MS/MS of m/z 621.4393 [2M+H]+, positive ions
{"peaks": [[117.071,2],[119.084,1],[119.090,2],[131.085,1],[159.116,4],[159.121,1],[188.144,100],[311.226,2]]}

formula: C19H26N4
fragments: 188.144 C13H18N+, 159.116 C12H15+
groups: tertiary amine, benzene ring, pyrrolidine
smiles: CCc1ccc(C2CCN(Cc3nnc4n3CCCC4)C2)cc1
name: 3-(4-ethylphenyl)-1-({5H,6H,7H,8H-[1,2,4]triazolo[4,3-a]pyridin-3-yl}methyl)pyrrolidine
instrument: Bruker timsTOF Pro 2
collision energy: 60 eV
ccs: 261.0
